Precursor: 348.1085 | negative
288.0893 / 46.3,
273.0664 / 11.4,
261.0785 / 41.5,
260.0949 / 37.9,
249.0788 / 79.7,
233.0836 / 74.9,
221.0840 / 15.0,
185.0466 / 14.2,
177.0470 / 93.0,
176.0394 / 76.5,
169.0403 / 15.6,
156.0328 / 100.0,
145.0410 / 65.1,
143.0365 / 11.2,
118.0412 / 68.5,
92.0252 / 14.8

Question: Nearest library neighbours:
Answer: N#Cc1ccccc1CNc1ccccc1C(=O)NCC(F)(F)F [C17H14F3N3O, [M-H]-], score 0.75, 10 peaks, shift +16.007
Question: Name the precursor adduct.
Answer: [M-H]-
Question: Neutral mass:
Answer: 349.1150
Question: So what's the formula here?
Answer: C16H14F3N5O
Question: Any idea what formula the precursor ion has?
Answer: C16H13F3N5O-
Question: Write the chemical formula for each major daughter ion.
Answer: 249.0788 C14H9N4O-, 233.0836 C14H9N4-, 177.0470 C9H6FN2O-, 145.0410 C8H5N2O-, 118.0412 C6H4N3-
Question: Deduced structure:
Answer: O=C(NCC(F)(F)F)c1ccccc1NCc1cn2cccnc2n1
Question: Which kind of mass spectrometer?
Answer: Bruker timsTOF Pro 2
Question: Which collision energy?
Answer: 40 eV
Question: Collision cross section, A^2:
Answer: 176.9
